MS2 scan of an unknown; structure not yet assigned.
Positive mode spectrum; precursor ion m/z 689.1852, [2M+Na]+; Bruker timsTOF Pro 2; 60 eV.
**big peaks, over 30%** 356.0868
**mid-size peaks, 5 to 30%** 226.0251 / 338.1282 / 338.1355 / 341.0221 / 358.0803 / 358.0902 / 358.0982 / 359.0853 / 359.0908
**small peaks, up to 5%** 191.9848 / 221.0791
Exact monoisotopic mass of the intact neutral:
333.0993
Deduce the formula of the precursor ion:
C30H32Cl2N10NaO4+
Top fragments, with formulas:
191.9848 C9H3ClNO2+
m/z 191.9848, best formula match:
C9H3ClNO2+
Q: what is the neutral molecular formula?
C15H16ClN5O2
How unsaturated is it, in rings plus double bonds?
10
What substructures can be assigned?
amide, urea, benzene ring, pyrazole, aryl chloride
Give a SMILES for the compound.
CCn1cc(NC(=O)c2cc(N3CCNC3=O)ccc2Cl)cn1
Proposed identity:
2-chloro-N-(1-ethyl-1H-pyrazol-4-yl)-5-(2-oxoimidazolidin-1-yl)benzamide
